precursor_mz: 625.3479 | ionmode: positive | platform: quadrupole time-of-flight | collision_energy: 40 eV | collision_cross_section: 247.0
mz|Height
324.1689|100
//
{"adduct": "[2M+Na]+", "neutral_mass": "301.1790", "formula": "C17H23N3O2", "fragments": "324.1689 C17H23N3NaO2+"}
